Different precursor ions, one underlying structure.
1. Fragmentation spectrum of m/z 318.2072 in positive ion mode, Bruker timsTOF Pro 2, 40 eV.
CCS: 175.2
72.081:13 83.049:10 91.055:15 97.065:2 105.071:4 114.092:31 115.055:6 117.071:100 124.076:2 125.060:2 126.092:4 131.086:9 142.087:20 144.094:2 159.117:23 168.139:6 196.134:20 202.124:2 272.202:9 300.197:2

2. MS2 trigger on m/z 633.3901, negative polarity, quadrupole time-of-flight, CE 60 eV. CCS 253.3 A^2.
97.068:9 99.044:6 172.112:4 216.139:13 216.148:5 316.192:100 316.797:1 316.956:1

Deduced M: 317.1999 from 318.2072 as [M+H]+, 317.1987 from 633.3901 as [2M-H]-.
Question: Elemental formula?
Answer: C19H27NO3
Question: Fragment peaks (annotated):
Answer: from the [M+H]+ precursor, 196.134 C11H18NO2+, 159.117 C12H15+, 142.087 C7H12NO2+, 117.071 C9H9+, 114.092 C6H12NO+
Question: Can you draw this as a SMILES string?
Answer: CC(C)(CC(=O)O)CC(=O)N1CC(C)(C)CC1c1ccccc1
